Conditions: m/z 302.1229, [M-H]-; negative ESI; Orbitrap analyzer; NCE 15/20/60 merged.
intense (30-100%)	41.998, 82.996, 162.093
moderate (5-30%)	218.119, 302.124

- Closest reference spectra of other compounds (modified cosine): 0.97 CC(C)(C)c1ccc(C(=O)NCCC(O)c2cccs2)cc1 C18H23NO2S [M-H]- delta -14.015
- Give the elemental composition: C17H21NO2S
- Notable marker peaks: 41.998 = cyanate
- Number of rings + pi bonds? 8
- What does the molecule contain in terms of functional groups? amide, alcohol, benzene ring, thiophene
- Which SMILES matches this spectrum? c1(C(O)CCNC(=O)C(CC)c2ccccc2)cccs1
